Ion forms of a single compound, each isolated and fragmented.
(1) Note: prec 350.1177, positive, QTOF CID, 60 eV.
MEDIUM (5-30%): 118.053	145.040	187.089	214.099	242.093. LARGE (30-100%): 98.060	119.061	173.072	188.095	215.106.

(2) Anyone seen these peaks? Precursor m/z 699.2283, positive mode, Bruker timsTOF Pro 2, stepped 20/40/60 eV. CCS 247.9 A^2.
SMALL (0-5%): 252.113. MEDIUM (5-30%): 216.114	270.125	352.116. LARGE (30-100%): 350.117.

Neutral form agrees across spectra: 349.1104 from 350.1177 as [M+H]+, 349.1105 from 699.2283 as [2M+H]+.
FORMULA	C16H19N3O4S
FRAGMENTS	from the [M+H]+ precursor, 242.093 C13H12N3O2+; 214.099 C12H12N3O+; 173.072 C10H9N2O+
NAME	N-[3-(4-ethyl-6-oxo-1,6-dihydropyrimidin-2-yl)phenyl]-3-methanesulfonylpropanamide
SMILES	CCc1cc(=O)[nH]c(-c2cccc(NC(=O)CCS(C)(=O)=O)c2)n1
